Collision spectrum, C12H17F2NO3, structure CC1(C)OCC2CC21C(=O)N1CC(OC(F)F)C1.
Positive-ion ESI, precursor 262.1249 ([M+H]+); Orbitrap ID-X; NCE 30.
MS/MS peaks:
262.1252	32;
244.1148	8;
164.0882	21;
162.0724	93;
150.0724	7;
150.0361	6;
139.0752	46;
122.0963	5;
121.0646	4;
111.0803	100;
102.0348	8;
97.0646	5;
95.0490	9;
94.0649	5;
93.0697	22;
83.0853	5;
69.0697	6;
67.0540	13;
56.0130	29;
55.0541	9
